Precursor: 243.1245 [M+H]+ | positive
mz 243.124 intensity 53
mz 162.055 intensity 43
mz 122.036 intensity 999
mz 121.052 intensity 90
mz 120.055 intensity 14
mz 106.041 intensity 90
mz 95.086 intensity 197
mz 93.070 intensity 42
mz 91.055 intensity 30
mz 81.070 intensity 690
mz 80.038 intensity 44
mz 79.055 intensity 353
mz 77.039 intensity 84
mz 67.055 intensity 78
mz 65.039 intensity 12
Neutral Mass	242.1168
Candidate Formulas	C13H14N4O (+1.9 ppm), C9H19FO6 (+2.7 ppm), C11H19N2O2P (-4.9 ppm); 12 CHNOPSFCl formulas within 10 ppm
Formula	C13H14N4O
Precursor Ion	C13H15N4O+
Fragments	121.052 C5H5N4+, 95.086 C7H11+, 81.070 C6H9+, 79.055 C6H7+, 67.055 C5H7+
Smiles	c1cc(-c2noc(CC3CCC4CC34)n2)ncn1
Name	4-[5-({bicyclo[3.1.0]hexan-2-yl}methyl)-1,2,4-oxadiazol-3-yl]pyrimidine
Instrument	Bruker timsTOF Pro 2
Collision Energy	40 eV
Ccs	159.6
